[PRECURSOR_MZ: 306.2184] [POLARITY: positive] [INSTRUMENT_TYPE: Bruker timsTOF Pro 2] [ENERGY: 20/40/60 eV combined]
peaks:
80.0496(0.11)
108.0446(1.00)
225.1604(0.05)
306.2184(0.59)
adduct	[M+H]+
neutral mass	305.2103
formula	C17H27N3O2
fragments	225.1604 C12H21N2O2+; 108.0446 C6H6NO+; 80.0496 C5H6N+
groups	amide, tertiary amine, piperazine
smiles	Cn1cccc1C(=O)N1CCN(CC2CC(C)(C)CO2)CC1
